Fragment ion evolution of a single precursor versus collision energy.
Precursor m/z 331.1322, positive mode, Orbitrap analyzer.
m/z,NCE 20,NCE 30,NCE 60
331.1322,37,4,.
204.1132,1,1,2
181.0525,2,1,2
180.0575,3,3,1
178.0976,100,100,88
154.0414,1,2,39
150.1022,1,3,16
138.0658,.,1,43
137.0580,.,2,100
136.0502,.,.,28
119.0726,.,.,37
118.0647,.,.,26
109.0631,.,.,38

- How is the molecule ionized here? [M+H]+
- Which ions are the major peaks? 178.0976 C9H12N3O+; 154.0414 C8H9ClN+; 150.1022 C8H12N3+; 138.0658 C6H8N3O+; 136.0502 C6H6N3O+; 119.0726 C8H9N+; 118.0647 C8H8N+; 109.0631 C5H7N3+
- Give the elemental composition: C17H19ClN4O
- Output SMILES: O=c1c(N2CCN(c3ccccc3Cl)CC2)nccn1C1CC1
- Exam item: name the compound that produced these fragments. 3-[4-(2-chlorophenyl)piperazin-1-yl]-1-cyclopropyl-1,2-dihydropyrazin-2-one
